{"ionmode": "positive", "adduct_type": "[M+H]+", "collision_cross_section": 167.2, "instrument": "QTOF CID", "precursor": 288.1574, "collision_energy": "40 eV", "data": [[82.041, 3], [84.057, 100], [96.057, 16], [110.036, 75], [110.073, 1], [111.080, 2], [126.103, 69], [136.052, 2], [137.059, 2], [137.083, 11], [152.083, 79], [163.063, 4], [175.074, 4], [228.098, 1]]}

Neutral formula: C13H17N7O. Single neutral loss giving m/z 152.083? C6H8N4. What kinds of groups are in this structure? nitrile, urea, pyrazole. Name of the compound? 1-[1-(2-cyanoethyl)-1H-pyrazol-3-yl]-3-[3-(propan-2-yl)-1H-pyrazol-5-yl]urea. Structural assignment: n1c(NC(=O)Nc2cc(C(C)C)n[nH]2)ccn1CCC#N.
